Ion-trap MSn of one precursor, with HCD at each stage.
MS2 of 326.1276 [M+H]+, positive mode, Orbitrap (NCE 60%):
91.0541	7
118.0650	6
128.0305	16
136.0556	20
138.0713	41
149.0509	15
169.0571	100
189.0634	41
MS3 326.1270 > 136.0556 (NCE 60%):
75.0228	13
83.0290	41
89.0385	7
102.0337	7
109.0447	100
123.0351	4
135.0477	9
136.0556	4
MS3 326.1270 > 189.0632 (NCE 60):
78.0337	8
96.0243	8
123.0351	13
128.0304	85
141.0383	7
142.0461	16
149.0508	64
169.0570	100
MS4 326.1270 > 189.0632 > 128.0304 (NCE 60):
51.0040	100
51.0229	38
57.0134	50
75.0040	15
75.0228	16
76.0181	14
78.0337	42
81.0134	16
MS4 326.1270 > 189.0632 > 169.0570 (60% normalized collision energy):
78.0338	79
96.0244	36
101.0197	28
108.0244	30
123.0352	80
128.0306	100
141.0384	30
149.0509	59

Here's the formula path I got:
C16H16F4N3+ -(C8H9F3N2)-> C8H7FN+
C16H16F4N3+ -(C8H8FN)-> C8H8F3N2+ -(C2H4FN)-> C6H4F2N+
C16H16F4N3+ -(C8H8FN)-> C8H8F3N2+ -(FH)-> C8H7F2N2+
formula	C16H15F4N3
smiles	Fc1ccc(N2CCN(c3ncccc3C(F)(F)F)CC2)cc1
